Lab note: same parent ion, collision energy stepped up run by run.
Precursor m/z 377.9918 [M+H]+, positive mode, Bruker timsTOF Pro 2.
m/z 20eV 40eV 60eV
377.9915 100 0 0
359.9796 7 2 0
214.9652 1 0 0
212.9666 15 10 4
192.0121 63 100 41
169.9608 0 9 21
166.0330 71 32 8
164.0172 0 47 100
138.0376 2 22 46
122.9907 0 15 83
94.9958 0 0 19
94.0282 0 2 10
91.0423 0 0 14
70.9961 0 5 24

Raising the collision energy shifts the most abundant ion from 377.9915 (C15H13BrN3O2S+) to 164.0172 (C8H6NOS+).
1. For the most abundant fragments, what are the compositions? 212.9666 C7H6BrN2O+; 192.0121 C9H6NO2S+; 169.9608 C6H5BrN+; 166.0330 C8H8NOS+; 164.0172 C8H6NOS+; 138.0376 C7H8NS+; 91.0423 C6H5N+
2. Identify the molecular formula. C15H12BrN3O2S
3. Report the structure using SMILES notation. Cc1cnc(NC(=O)c2nc(-c3ccco3)sc2C)c(Br)c1
